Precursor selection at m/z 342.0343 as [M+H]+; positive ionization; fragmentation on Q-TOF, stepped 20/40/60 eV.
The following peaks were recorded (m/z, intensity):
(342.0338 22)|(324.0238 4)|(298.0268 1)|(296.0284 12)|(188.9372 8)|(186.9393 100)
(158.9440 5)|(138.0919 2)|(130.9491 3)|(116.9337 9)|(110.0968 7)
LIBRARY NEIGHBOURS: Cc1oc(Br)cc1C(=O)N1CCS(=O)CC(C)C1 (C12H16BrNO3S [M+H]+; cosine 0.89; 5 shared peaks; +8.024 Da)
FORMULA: C14H16BrNO4
FRAGMENTS: 296.0284 C13H15BrNO2+, 186.9393 C6H4BrO2+, 116.9337 C3H2Br+
NAME: rac-(3aR,6aS)-1-(5-bromo-2-methylfuran-3-carbonyl)-octahydrocyclopenta[b]pyrrole-3a-carboxylic acid
SMILES: c1(Br)cc(C(=O)N2CCC3(C(=O)O)CCCC23)c(C)o1
